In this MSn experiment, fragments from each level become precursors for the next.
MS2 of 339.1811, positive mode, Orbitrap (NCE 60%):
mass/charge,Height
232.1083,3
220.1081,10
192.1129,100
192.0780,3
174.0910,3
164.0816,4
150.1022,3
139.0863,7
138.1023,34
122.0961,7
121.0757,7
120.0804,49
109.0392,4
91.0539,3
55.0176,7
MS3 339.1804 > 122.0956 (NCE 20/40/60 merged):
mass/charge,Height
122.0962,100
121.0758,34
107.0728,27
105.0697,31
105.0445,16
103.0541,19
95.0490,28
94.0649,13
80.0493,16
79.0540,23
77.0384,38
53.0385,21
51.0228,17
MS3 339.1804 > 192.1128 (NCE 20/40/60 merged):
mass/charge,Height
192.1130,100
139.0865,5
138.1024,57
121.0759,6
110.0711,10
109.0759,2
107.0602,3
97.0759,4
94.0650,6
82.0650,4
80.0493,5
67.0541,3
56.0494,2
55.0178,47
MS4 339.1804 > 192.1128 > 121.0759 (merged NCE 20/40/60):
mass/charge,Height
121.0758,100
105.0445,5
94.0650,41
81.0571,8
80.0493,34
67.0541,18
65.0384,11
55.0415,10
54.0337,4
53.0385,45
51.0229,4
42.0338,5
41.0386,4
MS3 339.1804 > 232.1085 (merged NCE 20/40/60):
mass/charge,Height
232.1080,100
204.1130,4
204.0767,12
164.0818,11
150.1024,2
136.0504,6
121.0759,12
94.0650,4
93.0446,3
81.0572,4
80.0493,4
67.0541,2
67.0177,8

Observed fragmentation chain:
C19H23N4O2+ -(C11H11N3O2)-> C8H12N+
C19H23N4O2+ -(C9H9NO)-> C10H14N3O+ -(C3H5NO)-> C7H9N2+
C19H23N4O2+ -(C7H9N)-> C12H14N3O2+
Q: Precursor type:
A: [M+H]+
Q: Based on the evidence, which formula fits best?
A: C19H22N4O2
Q: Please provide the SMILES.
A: Cc1ccc(N2CC(C(=O)Nc3c4c(nn3C)CCC4)CC2=O)cc1
